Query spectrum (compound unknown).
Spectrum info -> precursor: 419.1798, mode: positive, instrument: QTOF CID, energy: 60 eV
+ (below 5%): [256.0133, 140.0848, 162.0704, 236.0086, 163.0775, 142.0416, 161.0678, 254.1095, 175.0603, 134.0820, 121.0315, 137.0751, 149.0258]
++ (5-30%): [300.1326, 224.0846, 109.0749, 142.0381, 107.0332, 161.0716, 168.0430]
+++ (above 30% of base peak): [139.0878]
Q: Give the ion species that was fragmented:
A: [M+Na]+
Q: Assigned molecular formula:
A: C20H24N6O3
Q: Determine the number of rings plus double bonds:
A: 12
Q: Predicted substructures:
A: amide; urea; pyridine; piperidine
Q: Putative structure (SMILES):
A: O=C(CN1CCN(C2CC2)C1=O)N1CCC(c2nc(-c3ccccn3)no2)CC1
